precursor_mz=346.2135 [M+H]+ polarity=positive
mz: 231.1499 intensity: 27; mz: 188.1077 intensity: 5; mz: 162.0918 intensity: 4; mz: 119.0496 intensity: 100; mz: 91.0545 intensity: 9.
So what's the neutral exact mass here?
345.2052
Which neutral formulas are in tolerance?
C16H28FN3O4 (-0.5 ppm), C17H32NO4P (-1.9 ppm), C19H27N3O3 (+2.8 ppm), C19H27F4N (-5.0 ppm); 27 CHNOPSFCl formulas within 10 ppm
Proposed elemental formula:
C19H27N3O3
Peak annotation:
231.1499 C14H19N2O+; 119.0496 C8H7O+; 91.0545 C7H7+
Anyone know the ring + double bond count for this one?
8
Structural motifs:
amide, tertiary amine, benzene ring, piperazine, morpholine
Structure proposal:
Cc1ccc(C(=O)N2CCN(C(C)C(=O)N3CCOCC3)CC2)cc1
Instrument:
Bruker timsTOF Pro 2
Energy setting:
40 eV
CCS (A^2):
191.3
